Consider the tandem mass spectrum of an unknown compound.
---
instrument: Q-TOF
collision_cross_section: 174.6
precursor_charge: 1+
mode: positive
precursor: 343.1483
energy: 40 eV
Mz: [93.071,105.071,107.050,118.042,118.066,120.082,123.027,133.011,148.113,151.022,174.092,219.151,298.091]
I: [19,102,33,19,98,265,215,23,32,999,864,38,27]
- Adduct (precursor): [M+H]+
- Anyone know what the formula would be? C19H22N2O2S
- Please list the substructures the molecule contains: amide, tertiary amine, thioether, benzene ring
- Structural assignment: CN(C)Cc1ccccc1CNC(=O)C1CSc2ccccc2O1
